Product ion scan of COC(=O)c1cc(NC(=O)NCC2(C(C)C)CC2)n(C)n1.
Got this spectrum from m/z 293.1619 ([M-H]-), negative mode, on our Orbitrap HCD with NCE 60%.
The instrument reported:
- 154.062/78 "C6H8N3O2-"
- 152.046/12 "C6H6N3O2-"
- 139.038/100 "C5H5N3O2-"
- 110.024/4 "C5H4NO2-"
- 94.041/5 "C4H4N3-"
- 82.029/2
- 65.014/3
- 55.030/2 "C2H3N2-"
- 41.014/3 "CHN2-"
